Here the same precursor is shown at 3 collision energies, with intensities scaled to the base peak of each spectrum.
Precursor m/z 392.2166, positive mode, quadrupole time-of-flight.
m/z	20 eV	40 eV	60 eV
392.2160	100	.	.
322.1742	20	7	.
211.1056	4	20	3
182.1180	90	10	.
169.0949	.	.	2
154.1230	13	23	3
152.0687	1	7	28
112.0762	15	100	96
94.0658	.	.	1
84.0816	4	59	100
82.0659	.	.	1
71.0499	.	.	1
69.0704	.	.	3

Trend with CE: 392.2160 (C18H29F3N3O3+) dominant early, 84.0816 (C5H10N+) dominant late.
ADDUCT	[M+H]+
FRAGMENTS	322.1742 C14H23F3N3O2+; 211.1056 C8H14F3N2O+; 182.1180 C10H16NO2+; 154.1230 C9H16NO+; 152.0687 C6H9F3N+; 112.0762 C6H10NO+; 84.0816 C5H10N+
FORMULA	C18H28F3N3O3
NAME	N-[1-(1-butanoylpiperidine-3-carbonyl)-6-(trifluoromethyl)piperidin-3-yl]acetamide
SMILES	CC(=O)NC1CCC(C(F)(F)F)N(C(=O)C2CCCN(C(=O)CCC)C2)C1
